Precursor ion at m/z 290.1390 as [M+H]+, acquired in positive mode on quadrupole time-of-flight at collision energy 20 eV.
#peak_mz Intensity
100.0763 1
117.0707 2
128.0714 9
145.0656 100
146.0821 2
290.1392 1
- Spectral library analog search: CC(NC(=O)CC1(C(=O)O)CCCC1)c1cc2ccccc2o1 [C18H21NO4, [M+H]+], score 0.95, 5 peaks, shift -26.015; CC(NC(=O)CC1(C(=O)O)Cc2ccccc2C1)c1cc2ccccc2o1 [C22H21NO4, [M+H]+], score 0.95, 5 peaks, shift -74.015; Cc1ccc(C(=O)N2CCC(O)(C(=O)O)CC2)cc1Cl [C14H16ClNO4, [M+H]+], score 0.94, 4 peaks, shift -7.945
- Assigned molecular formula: C16H19NO4
- Write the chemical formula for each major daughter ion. 145.0656 C10H9O+; 128.0714 C6H10NO2+
- Molecular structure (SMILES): c1c(C(C)N(C)C(=O)CCCC(=O)O)oc2ccccc12
